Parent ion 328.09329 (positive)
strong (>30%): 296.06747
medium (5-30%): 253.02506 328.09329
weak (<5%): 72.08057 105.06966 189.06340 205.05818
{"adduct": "[M+H]+", "candidate_formulas": "C9H18F4NO5P (+0.4 ppm), C15H19FNO2PS (+0.6 ppm), C11H16F3N3O3S (-1.3 ppm), C13H17ClF3NO3 (+3.4 ppm); 34 CHNOPSFCl formulas within 5 ppm", "formula": "C11H16F3N3O3S", "smiles": "CCNS(=O)(=O)c1ccc(C(F)(F)F)nc1NCCOC", "instrument": "Orbitrap ID-X", "collision_energy": "NCE 20%"}
